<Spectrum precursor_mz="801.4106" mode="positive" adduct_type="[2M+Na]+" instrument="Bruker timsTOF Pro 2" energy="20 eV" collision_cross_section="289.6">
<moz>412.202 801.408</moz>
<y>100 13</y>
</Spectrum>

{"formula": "C24H27N3O2", "rdbe": "13"}
